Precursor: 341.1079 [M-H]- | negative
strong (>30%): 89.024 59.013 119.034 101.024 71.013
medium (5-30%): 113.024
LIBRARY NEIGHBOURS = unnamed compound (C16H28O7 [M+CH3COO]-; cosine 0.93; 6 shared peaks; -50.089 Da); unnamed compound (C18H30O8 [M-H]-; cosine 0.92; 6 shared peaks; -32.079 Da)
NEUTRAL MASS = 342.1162
FORMULA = C12H22O11
PRECURSOR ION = C12H21O11-
FRAGMENTS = 119.034 C4H7O4-; 89.024 C3H5O3-; 59.013 C2H3O2-
DIAGNOSTIC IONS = 113.024 = hexuronic-acid or hexose ring fragment, 59.013 = acetate or sugar cross-ring ion
CLASS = Organooxygen compounds / Carbohydrates and carbohydrate conjugates
NP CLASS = Carbohydrates; Saccharides
SMILES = OCC1OC(OC2OC(CO)C(O)C(O)C2O)C(O)C(O)C1O
NAME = trehalose
REPORTED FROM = Caenorhabditis elegans, Streptomyces coelicolor, Streptomyces albidoflavus, Phellinus igniarius and others
INSTRUMENT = Orbitrap ID-X
COLLISION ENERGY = NCE 30
